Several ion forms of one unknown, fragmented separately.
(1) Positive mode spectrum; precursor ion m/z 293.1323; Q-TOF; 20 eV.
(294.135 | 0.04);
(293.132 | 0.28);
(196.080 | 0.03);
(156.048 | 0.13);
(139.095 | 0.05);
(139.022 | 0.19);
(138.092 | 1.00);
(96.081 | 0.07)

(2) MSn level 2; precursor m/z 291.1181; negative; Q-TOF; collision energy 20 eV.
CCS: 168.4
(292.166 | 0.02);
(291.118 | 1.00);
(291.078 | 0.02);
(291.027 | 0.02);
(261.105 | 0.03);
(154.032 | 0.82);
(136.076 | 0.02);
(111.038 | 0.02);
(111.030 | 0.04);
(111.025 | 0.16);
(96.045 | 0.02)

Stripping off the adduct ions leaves 292.1250 from 293.1323 as [M+H]+, 292.1254 from 291.1181 as [M-H]-.
formula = C15H20N2O2S
fragments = from the [M+H]+ precursor, 156.048 C7H10NOS+, 139.022 C7H7OS+, 138.092 C8H12NO+, 96.081 C6H10N+
smiles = c1(C)noc(C)c1C(C)(C)NC(=O)c1sccc1CC
